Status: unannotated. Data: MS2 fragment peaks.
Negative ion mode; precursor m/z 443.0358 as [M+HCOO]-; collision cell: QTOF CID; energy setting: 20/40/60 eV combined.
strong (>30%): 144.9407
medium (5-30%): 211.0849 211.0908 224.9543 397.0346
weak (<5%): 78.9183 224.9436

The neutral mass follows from [M+HCOO]- as 443.0358 - 44.9982 = 398.0376 Da.
Allowing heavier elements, C18H15BrN4O2 fits at -0.6 ppm (RDBE 13).
Explained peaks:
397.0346 C18H14BrN4O2-, loss of formic acid from the adduct (CH2O2)
211.0908 C13H11N2O-, loss of C6H5BrN2O3
144.9407 C3H2BrN2-, loss of C16H14N2O4
Bond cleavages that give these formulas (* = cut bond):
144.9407 *n1cc(Br)cn1
So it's O=C(c1cc(Cn2cc(Br)cn2)on1)N1CC2(CC2)c2ccccc21, which fits C18H15BrN4O2.
